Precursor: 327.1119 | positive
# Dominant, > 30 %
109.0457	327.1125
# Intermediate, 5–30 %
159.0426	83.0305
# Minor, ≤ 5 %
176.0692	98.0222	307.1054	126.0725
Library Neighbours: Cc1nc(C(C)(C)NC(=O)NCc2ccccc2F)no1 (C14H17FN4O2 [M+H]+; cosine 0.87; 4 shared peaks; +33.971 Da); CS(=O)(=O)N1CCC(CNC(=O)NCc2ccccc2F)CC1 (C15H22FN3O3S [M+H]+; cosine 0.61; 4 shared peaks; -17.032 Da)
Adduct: [M+H]+
Neutral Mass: 326.1042
Candidate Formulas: C16H14F4N2O (+1.2 ppm), C8H19ClN8O2S (+1.8 ppm), C13H15FN4O5 (+6.1 ppm); 64 CHNOPSFCl formulas within 10 ppm
Formula: C16H14F4N2O
Rdbe: 9
Smiles: O=C(NCc1ccccc1F)NC(c1ccccc1)C(F)(F)F
Instrument: Bruker timsTOF Pro 2
Collision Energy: 20/40/60 eV combined
Ccs: 165.0
